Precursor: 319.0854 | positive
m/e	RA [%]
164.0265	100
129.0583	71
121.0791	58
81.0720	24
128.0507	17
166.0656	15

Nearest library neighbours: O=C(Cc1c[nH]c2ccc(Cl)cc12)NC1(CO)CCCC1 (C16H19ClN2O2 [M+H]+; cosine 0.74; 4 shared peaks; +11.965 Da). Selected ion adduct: [M+H-NH3]+. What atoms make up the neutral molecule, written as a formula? C16H18ClN3O3. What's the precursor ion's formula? C16H16ClN2O3+. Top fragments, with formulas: 164.0265 C9H7ClN+, 129.0583 C9H7N+, 128.0507 C9H6N+. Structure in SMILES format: COC1CC(C(N)=O)N(C(=O)Cn2ccc3ccc(Cl)cc32)C1. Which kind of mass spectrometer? Bruker timsTOF Pro 2. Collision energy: 60 eV. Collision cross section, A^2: 169.1.
